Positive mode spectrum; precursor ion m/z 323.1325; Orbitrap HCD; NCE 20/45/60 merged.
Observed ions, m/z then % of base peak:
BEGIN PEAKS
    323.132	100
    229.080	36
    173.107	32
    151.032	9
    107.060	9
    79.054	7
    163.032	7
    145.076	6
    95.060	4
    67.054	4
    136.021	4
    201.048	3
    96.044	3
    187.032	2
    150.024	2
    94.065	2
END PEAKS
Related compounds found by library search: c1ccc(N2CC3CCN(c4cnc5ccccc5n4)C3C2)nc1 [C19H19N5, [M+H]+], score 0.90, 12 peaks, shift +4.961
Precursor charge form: [M+H]+
Neutral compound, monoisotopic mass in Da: 322.1252
Which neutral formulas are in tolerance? C18H18N4S (0.0 ppm), C12H17F3N4O3 (-0.2 ppm), C14H23FO5S (+0.6 ppm), C13H22O9 (-3.6 ppm), C16H25Cl2FO (-4.4 ppm); 25 CHNOPSFCl formulas within 5 ppm
Elemental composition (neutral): C18H18N4S
Any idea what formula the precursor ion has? C18H19N4S+
Compound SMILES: c1ccc(N2CC3CCN(c4nc5ccccc5s4)C3C2)nc1
